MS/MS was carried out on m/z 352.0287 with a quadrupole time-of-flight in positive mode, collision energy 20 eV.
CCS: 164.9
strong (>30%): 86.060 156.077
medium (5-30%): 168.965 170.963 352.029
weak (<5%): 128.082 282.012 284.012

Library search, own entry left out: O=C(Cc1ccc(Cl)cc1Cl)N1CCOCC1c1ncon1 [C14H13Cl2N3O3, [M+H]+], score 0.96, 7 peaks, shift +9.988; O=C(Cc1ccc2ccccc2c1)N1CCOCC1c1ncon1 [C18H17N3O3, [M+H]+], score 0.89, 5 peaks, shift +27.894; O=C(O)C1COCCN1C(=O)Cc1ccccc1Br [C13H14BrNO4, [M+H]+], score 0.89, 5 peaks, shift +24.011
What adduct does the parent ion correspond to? [M+H]+
Suggest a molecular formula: C14H14BrN3O3
Assign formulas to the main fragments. 282.012 C12H13BrNO2+; 168.965 C7H6Br+; 156.077 C6H10N3O2+; 86.060 C4H8NO+
What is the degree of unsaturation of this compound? 9
Substructures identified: amide, benzene ring, morpholine, aryl bromide
Best-matching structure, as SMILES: O=C(Cc1ccccc1Br)N1CCOCC1c1ncon1
